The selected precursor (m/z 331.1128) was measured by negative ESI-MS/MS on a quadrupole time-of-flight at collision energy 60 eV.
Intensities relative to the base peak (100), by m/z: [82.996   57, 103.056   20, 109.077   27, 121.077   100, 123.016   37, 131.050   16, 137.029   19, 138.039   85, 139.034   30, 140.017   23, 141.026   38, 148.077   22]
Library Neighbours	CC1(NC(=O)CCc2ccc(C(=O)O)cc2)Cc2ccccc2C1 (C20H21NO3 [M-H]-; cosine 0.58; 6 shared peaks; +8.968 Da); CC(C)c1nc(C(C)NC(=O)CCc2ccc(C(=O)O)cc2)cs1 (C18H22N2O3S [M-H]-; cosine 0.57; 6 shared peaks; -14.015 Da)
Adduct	[M-H]-
Neutral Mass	332.1195
Formula	C17H20N2O3S
Precursor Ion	C17H19N2O3S-
Smiles	CCc1nc(C(C)NC(=O)CCc2ccc(C(=O)O)cc2)cs1
Name	4-(2-{[1-(2-ethyl-1,3-thiazol-4-yl)ethyl]carbamoyl}ethyl)benzoic acid
